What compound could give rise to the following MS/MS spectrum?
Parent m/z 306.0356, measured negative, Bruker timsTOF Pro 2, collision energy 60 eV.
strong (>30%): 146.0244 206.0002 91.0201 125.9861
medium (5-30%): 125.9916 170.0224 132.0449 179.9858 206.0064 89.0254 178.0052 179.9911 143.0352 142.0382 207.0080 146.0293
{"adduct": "[M-H]-", "neutral_mass": "307.0423", "precursor_ion": "C12H11ClF2NO4-", "fragments": "206.0002 C10H5ClNO2-, 146.0244 C8H4NO2-, 132.0449 C8H6NO-", "formula": "C12H12ClF2NO4", "rdbe": "6", "groups": "carboxylic acid; amide; methoxy; benzene ring; aryl chloride", "smiles": "COc1cc(C(=O)NC(CC(F)F)C(=O)O)ccc1Cl"}
